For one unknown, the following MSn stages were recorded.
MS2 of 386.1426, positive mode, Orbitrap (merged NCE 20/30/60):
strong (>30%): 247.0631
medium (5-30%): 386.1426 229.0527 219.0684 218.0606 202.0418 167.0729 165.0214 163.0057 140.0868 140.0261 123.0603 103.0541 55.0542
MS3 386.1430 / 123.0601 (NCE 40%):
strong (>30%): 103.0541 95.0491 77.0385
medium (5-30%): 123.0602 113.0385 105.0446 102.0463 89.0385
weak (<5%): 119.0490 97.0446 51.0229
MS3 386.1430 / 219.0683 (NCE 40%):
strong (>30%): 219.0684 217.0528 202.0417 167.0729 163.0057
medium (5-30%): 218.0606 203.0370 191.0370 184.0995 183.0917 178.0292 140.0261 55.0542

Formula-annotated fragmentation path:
C21H22ClFN3O+, minus C13H14ClN3O gives C8H8F+
C21H22ClFN3O+, minus C9H10FNO gives C12H12ClN2+
ADDUCT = [M+H]+
FORMULA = C21H21ClFN3O
SMILES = N#Cc1cc(Cl)ccc1N1CCC(C(=O)NCCc2ccccc2F)CC1
